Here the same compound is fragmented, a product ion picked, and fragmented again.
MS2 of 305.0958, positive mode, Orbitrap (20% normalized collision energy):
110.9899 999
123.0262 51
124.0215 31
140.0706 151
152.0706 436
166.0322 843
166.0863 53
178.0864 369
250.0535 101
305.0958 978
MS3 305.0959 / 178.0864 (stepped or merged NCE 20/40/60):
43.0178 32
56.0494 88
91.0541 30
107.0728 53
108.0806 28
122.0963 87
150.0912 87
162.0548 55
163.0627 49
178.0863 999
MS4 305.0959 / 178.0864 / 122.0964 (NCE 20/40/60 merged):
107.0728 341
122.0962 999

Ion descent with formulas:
C15H17N2O3S+, minus C5H5NOS gives C10H12NO2+, minus C2O2 gives C8H12N+
1. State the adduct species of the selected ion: [M+H]+
2. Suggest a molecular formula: C15H16N2O3S
3. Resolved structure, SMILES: Cc1cc(OC2CN(C(=O)c3cccs3)C2)cc(=O)n1C
